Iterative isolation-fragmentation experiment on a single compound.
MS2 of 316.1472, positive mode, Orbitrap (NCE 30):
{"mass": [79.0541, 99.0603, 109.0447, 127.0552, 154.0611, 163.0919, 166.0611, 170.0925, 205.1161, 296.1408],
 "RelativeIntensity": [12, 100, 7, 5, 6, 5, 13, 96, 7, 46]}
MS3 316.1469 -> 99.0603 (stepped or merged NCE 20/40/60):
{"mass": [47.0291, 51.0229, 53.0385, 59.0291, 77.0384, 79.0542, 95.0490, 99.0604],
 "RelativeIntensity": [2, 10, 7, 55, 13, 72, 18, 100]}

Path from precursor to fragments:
C14H20F2N3O3+ -(C8H12FN3O3)-> C6H8F+
- Which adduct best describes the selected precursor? [M+H]+
- Identify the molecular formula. C14H19F2N3O3
- Proposed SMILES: O=C1NC(=O)C2(CCCN(C(=O)C3CCC(F)(F)CC3)C2)N1
